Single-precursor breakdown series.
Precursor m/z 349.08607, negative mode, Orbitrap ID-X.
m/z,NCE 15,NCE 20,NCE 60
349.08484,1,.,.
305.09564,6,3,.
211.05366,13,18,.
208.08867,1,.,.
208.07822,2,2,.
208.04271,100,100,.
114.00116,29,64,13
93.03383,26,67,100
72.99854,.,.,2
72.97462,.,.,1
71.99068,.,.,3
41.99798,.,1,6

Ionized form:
[M-H]-
Which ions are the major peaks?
211.05366 C9H11N2O2S-
What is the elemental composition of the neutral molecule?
C16H18N2O5S
What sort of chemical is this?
Organic acids and derivatives > Carboxylic acids and derivatives
SMILES:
CC1(C)SC2C(NC(=O)COc3ccccc3)C(=O)N2C1C(=O)O
Can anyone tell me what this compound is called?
penicillin v
Organism(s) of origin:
Sarocladium strictum
